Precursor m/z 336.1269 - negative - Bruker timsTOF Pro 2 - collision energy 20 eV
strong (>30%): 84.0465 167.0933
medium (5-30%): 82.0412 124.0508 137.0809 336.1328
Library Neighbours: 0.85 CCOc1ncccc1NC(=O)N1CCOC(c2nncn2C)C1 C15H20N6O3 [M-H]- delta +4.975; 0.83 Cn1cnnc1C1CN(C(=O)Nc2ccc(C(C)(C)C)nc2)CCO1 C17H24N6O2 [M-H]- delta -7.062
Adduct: [M-H]-
Candidate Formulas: C15H17F2N5O2 (-2.5 ppm), C9H19F4N5O4 (-9.3 ppm), C7H22ClF2N9S (-10.0 ppm); 50 CHNOPSFCl formulas within 10 ppm
Formula: C15H17F2N5O2
Precursor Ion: C15H16F2N5O2-
Fragments: 167.0933 C7H11N4O-, 84.0465 C4H6NO-, 82.0412 C3H4N3-
Name: N-[(3,4-difluorophenyl)methyl]-2-(4-methyl-4H-1,2,4-triazol-3-yl)morpholine-4-carboxamide
Smiles: Cn1cnnc1C1CN(C(=O)NCc2ccc(F)c(F)c2)CCO1
